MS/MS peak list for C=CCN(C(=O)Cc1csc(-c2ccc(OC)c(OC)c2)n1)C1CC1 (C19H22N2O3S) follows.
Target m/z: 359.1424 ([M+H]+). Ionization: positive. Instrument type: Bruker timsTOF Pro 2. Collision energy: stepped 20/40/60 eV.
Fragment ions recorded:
# intense, > 30 %
234.0593 / 359.1430
# moderate, 5–30 %
98.0970 / 164.0713 / 262.0542
# faint, ≤ 5 %
70.9956 / 148.0400 / 149.0474 / 163.0658 / 203.0406 / 219.0356
